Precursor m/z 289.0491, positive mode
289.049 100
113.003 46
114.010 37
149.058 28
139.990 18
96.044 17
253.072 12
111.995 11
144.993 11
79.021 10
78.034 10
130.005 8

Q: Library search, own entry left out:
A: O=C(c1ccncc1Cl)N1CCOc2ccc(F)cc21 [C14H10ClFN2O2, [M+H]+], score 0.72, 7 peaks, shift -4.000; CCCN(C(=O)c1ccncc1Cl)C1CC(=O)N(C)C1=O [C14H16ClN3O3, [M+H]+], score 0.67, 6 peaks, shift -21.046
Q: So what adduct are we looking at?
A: [M+H]+
Q: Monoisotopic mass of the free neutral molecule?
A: 288.0414
Q: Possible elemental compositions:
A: C10H9F5O4 (-1.0 ppm), C13H9ClN4O2 (+1.5 ppm), C12H9N4O3P (+2.1 ppm), C8H14FO8P (+2.7 ppm); 33 CHNOPSFCl formulas within 5 ppm
Q: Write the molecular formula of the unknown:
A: C13H9ClN4O2
Q: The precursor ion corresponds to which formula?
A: C13H10ClN4O2+
Q: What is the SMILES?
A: [nH]1c(=O)[nH]c2cc(NC(=O)c3ccncc3Cl)ccc12
Q: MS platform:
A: Orbitrap ID-X
Q: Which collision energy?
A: stepped or merged NCE 20/45/60
